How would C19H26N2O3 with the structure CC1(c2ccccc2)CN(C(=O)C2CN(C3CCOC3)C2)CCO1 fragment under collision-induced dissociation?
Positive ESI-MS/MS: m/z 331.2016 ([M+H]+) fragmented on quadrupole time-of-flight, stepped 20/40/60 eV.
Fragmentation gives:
331.202 : 100 | 232.134 : 30 | 178.123 : 17 | 100.076 : 10 | 72.081 : 7 | 99.044 : 6 | 117.070 : 4 | 303.171 : 4 | 160.113 : 4 | 115.055 : 3 | 91.055 : 3 | 98.060 : 3
CCS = 178.5
